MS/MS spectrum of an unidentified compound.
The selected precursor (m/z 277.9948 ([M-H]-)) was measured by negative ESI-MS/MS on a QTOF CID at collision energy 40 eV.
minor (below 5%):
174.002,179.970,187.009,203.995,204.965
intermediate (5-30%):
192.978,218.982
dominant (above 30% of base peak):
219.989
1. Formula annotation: C12H9NO3S2
2. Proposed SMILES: Cc1nc2c(cc(OCC(=O)O)c3ccsc32)s1
